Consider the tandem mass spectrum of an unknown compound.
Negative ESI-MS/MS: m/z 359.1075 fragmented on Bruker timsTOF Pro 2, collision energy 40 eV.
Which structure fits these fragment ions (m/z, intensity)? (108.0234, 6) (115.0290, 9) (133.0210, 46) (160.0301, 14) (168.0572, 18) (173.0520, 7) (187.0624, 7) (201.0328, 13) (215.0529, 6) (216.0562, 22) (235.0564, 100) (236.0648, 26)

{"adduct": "[M-H]-", "formula": "C16H14F2N6O2", "groups": "lactam, pyridine, pyrazole", "smiles": "Cn1cc(N2CC(c3nc(-c4ccc(C(F)F)nc4)no3)CC2=O)cn1"}
